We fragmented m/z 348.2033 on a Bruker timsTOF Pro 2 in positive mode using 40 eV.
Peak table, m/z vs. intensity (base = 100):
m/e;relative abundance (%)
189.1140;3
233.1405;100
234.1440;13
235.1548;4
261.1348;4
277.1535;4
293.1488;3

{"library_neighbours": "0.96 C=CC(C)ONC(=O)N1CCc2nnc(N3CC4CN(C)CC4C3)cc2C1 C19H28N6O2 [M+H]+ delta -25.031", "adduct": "[M+H]+", "neutral_mass": "347.1957", "formula": "C17H25N5O3", "smiles": "C=CC(C)ONC(=O)N1CCc2nnc(N3CCCOCC3)cc2C1"}
